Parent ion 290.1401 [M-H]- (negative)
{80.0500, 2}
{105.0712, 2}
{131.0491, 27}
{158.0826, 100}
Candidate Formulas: C16H21NO4 (+1.1 ppm), C9H21N7O2S (-1.3 ppm), C11H21F4NO3 (+5.6 ppm), C17H22FNS (+5.8 ppm), C9H18FN7O3 (+6.4 ppm); 17 CHNOPSFCl formulas within 10 ppm
Formula: C16H21NO4
Groups: carboxylic acid; amide; benzene ring
Name: 2-[2-(3-methylphenyl)-N-(oxan-4-yl)acetamido]acetic acid
Smiles: c1ccc(CC(=O)N(CC(=O)O)C2CCOCC2)cc1C
Instrument: Bruker timsTOF Pro 2
Collision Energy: 60 eV
Ccs: 174.3
